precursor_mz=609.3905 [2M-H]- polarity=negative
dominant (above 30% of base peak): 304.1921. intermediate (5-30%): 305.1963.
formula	C18H27NO3
precursor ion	C36H53N2O6-
instrument	Bruker timsTOF Pro 2
collision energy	40 eV
ccs	249.1
